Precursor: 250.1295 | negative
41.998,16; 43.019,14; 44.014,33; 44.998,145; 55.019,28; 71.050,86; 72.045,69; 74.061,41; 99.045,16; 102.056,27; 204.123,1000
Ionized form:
[M+HCOO]-
Neutral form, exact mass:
205.1314
Possible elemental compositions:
C9H19NO4 (-0.5 ppm)
Anyone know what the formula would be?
C9H19NO4
Precursor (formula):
C10H20NO6-
Is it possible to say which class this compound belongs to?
Fatty Acyls / Fatty amides
Molecular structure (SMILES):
CC(C)(CO)C(O)C(=O)NCCCO
Which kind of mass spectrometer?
Orbitrap ID-X
CE:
stepped or merged NCE 15/20/60
